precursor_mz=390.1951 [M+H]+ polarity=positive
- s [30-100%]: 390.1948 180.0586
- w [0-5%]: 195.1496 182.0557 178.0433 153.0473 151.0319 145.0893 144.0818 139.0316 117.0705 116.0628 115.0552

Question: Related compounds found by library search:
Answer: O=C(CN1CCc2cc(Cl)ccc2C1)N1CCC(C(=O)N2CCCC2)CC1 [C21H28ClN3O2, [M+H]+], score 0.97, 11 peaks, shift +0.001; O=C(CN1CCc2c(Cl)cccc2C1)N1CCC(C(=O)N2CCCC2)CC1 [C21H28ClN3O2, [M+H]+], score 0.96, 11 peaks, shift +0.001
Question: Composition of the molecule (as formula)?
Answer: C21H28ClN3O2
Question: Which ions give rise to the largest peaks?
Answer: 180.0586 C10H11ClN+; 151.0319 C9H8Cl+; 145.0893 C10H11N+; 144.0818 C10H10N+; 115.0552 C9H7+
Question: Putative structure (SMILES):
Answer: N1(C(=O)CN2CCc3ccc(Cl)cc3C2)CCC(C(=O)N2CCCC2)CC1
Question: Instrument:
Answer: Bruker timsTOF Pro 2
Question: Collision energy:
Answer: stepped 20/40/60 eV
Question: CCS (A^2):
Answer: 191.7
